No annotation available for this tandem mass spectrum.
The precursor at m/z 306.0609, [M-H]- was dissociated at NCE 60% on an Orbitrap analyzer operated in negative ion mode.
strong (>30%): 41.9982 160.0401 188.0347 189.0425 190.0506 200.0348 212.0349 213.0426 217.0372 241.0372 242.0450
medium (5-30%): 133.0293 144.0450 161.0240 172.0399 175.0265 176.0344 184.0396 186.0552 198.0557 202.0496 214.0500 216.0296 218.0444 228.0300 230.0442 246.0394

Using [M-H]-, the arithmetic 306.0609 + 1.0073 gives 307.0682 Da for M.
Exam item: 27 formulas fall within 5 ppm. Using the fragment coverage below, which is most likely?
C7H16ClF2N5O2S +0.2 ppm, 73%
C9H14ClN5O5 -0.6 ppm, 71%
C15H14FNO3S +1.1 ppm, 73%
C12H15F2NO4S -2.6 ppm, 66%
C14H13NO7 -3.3 ppm, 88%
Looks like C14H13NO7 is the answer: fragments fit, -3.3 ppm, RDBE 9.
Fragments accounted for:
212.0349 C12H6NO3-, loss of C2H6O4
200.0348 C11H6NO3-, loss of C3H6O4
190.0506 C10H8NO3-, loss of C4H4O4
189.0425 C10H7NO3-, loss of C4H5O4
188.0347 C10H6NO3-, loss of C4H6O4
160.0401 C9H6NO2-, loss of C5H6O5
41.9982 CNO-, loss of C13H12O6; cyanate
This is Narciclasine (C14H13NO7): O=C1NC2C(=CC(O)C(O)C2O)c2cc3c(c(O)c21)OCO3
Origin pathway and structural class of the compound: Alkaloids / Tyrosine alkaloids / Amarylidaceae alkaloids
